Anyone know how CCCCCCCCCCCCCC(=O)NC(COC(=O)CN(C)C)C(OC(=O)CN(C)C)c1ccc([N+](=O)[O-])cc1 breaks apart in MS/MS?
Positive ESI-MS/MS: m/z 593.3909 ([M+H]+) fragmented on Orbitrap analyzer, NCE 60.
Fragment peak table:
low (<5%):
120.0570; 149.0599; 150.0551; 161.0473
mid (5-30%):
57.0698; 78.0463; 103.0541; 104.0620; 106.0413; 131.0729; 136.0394; 177.0663
high (>30%):
58.0650; 104.0705; 131.0491; 132.0569
